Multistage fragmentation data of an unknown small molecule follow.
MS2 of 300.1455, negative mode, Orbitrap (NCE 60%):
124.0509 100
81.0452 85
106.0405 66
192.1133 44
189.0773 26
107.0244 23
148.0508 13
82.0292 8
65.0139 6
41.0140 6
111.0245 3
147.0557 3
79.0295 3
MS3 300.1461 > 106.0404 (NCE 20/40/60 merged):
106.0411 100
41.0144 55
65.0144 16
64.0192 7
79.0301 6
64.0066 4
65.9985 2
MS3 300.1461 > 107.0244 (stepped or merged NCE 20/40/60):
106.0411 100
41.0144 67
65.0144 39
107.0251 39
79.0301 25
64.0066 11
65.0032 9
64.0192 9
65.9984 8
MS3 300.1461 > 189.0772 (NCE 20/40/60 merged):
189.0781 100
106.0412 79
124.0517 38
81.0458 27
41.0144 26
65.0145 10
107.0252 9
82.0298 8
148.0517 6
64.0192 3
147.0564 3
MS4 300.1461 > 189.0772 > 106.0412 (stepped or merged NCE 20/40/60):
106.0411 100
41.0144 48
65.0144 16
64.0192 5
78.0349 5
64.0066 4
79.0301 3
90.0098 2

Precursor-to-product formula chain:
C15H18N5O2- -(C10H14N2O2)-> C5H4N3-
C15H18N5O2- -(C10H15N3O)-> C5H3N2O-
C15H18N5O2- -(C6H9NO)-> C9H9N4O- -(C4H5NO)-> C5H4N3-
- Precursor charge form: [M-H]-
- Anyone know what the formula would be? C15H19N5O2
- Best-matching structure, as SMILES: C1(NC(=O)c2cnn(-c3nc(=O)cc(C)[nH]3)c2C)CCCC1
